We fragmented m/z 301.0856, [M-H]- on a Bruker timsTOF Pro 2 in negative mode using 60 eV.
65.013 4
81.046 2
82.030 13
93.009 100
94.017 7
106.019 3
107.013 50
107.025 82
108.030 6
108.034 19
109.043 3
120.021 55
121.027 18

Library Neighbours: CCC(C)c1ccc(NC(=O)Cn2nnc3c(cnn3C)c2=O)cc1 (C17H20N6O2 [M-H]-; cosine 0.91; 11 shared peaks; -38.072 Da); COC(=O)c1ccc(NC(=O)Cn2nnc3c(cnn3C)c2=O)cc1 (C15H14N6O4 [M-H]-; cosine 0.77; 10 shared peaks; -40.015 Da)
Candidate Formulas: C13H11FN6O2 (+0.4 ppm), C14H19ClO5 (+2.6 ppm), C11H24FO2PS2 (-3.5 ppm), C10H17F3N2O3S (+5.6 ppm); 54 CHNOPSFCl formulas within 10 ppm
Formula: C13H11FN6O2
Precursor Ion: C13H10FN6O2-
Rdbe: 11
Smiles: Cn1ncc2c(=O)n(CC(=O)Nc3cccc(F)c3)nnc21
